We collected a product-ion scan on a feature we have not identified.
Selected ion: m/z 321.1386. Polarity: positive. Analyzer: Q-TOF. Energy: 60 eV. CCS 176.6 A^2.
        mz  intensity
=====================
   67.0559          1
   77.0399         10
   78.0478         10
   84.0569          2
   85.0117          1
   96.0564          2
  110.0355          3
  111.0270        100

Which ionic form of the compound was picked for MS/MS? [M+H]+. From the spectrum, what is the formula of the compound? C15H20N4O2S. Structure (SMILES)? Cc1ccc(Cn2nccc2NC(=O)NCC2CCCO2)s1. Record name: 3-{1-[(5-methylthiophen-2-yl)methyl]-1H-pyrazol-5-yl}-1-[(oxolan-2-yl)methyl]urea.
